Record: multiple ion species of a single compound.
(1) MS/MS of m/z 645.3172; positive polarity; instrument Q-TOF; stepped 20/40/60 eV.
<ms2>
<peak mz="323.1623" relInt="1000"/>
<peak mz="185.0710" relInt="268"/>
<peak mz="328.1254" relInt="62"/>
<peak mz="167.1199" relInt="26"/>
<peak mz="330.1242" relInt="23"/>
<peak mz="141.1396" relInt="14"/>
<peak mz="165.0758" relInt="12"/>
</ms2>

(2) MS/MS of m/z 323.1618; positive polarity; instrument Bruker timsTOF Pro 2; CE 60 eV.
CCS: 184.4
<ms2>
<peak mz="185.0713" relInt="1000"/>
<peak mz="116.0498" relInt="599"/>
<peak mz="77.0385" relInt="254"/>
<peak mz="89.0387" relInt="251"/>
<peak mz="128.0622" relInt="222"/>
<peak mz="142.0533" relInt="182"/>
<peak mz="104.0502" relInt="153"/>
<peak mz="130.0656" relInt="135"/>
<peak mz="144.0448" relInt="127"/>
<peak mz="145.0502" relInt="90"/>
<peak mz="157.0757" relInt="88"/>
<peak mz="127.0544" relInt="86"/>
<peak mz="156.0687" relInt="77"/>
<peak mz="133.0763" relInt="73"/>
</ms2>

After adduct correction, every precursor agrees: 322.1550 from 645.3172 as [2M+H]+; 322.1545 from 323.1618 as [M+H]+.
1. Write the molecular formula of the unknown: C17H18N6O
2. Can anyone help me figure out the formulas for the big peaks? from the [2M+H]+ precursor, 323.1623 C17H19N6O+; 185.0710 C11H9N2O+
3. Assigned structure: n1nc(C)n2c1CN(C(=O)c1cn(-c3ccccc3)nc1C)CC2
